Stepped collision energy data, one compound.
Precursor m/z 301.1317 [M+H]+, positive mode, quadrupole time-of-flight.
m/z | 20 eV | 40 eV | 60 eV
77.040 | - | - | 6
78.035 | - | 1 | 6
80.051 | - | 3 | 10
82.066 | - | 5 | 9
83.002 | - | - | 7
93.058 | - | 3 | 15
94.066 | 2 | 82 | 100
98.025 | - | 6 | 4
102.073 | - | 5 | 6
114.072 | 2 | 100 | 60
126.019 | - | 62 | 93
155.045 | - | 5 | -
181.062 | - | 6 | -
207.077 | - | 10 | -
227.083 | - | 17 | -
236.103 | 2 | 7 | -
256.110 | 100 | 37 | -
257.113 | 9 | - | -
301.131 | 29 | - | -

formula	C12H17FN4O4
smiles	COc1cc(C(=O)NCC2CC(F)CN2CC(N)=O)on1
